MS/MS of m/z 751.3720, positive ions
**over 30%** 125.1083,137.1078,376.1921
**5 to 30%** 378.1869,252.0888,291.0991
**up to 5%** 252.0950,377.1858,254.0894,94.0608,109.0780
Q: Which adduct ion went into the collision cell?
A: [2M+H]+
Q: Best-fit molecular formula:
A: C19H26ClN5O
Q: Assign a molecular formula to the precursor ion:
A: C38H53Cl2N10O2+
Q: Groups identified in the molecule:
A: amide, pyridine, piperidine, pyrazole, aryl chloride
Q: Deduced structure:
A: C(=O)(c1cnc(NCc2c(C)nn(CC)c2C)c(Cl)c1)N1CCCCC1
Q: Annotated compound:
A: 3-chloro-N-[(1-ethyl-3,5-dimethyl-1H-pyrazol-4-yl)methyl]-5-(piperidine-1-carbonyl)pyridin-2-amine
Q: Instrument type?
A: Bruker timsTOF Pro 2
Q: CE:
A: 60 eV
Q: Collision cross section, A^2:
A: 271.4
